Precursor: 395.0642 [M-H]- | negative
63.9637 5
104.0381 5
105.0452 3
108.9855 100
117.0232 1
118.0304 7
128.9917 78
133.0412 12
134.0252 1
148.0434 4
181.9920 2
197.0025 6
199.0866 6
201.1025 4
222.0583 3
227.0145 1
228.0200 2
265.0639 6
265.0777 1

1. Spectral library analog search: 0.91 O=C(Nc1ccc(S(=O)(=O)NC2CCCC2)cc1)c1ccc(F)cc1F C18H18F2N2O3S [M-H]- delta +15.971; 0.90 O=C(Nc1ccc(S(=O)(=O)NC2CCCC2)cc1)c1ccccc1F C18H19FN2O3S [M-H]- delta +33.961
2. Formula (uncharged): C18H18ClFN2O3S
3. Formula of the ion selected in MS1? C18H17ClFN2O3S-
4. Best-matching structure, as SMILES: O=C(Nc1ccc(S(=O)(=O)NC2CCCC2)cc1)c1ccc(Cl)cc1F
5. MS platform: Bruker timsTOF Pro 2
6. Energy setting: 60 eV
7. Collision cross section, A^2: 196.9
